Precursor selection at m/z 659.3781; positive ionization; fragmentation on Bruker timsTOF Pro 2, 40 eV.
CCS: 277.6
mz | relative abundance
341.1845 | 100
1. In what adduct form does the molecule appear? [2M+Na]+
2. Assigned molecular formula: C18H26N2O3
3. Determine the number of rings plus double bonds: 7
